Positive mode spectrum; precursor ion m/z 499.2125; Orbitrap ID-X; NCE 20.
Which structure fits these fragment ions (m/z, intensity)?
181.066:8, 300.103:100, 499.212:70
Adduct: [M+H]+
Formula: C32H26N4O2
Groups: amide, benzene ring, imidazole
Name: Conivaptan
Smiles: Cc1nc2c([nH]1)CCN(C(=O)c1ccc(NC(=O)c3ccccc3-c3ccccc3)cc1)c1ccccc1-2
